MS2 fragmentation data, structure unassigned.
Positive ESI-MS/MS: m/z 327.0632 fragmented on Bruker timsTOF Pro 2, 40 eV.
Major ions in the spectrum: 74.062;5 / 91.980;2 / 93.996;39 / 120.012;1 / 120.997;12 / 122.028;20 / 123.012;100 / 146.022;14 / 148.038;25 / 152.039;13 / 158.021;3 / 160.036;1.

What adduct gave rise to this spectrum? [M+H]+. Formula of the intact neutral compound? C11H13F3N2O4S. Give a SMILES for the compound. COCCS(=O)(=O)NCC(=O)Nc1ccc(F)c(F)c1F.
